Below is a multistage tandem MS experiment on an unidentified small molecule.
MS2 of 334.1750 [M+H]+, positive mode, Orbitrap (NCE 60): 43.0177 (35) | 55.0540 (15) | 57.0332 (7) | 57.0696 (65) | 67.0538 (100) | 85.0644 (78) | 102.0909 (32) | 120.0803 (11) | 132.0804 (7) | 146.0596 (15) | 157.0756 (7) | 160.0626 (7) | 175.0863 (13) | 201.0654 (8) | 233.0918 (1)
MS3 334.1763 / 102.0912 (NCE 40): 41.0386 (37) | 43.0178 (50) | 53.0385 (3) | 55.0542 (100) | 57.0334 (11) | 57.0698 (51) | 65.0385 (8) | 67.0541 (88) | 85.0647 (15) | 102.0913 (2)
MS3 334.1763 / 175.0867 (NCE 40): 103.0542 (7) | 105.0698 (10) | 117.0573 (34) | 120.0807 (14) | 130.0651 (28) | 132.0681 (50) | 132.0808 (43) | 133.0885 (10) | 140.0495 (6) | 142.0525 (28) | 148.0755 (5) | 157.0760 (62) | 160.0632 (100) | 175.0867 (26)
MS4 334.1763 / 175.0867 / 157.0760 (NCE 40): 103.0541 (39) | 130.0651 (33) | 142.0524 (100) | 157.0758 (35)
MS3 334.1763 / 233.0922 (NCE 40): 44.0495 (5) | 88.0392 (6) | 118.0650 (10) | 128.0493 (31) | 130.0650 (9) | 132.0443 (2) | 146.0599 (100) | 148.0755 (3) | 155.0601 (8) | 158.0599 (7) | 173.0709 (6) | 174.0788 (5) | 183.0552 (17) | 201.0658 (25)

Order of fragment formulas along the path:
C17H24N3O4+, minus C12H12N2O3 gives C5H12NO+
C17H24N3O4+, minus C7H13NO3 gives C10H11N2O+, minus H2O gives C10H9N2+
C17H24N3O4+, minus C5H11NO gives C12H13N2O3+
Formula: C17H23N3O4
Smiles: COC(=O)N1CCc2ccc(NC(=O)NC3CCOCC3)cc2C1
